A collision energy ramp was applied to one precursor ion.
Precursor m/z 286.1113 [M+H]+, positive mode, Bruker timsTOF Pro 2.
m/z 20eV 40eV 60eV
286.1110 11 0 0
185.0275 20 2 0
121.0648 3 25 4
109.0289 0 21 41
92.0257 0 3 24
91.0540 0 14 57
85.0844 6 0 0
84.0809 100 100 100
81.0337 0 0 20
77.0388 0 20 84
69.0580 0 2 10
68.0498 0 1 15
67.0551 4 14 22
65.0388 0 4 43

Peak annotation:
185.0275 C8H9O3S+; 121.0648 C8H9O+; 92.0257 C6H4O+; 91.0540 C7H7+; 84.0809 C5H10N+; 81.0337 C5H5O+; 77.0388 C6H5+; 69.0580 C4H7N+
Formula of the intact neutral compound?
C13H19NO4S
What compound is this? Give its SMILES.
CCOc1ccc(S(=O)(=O)NCC2CCCO2)cc1
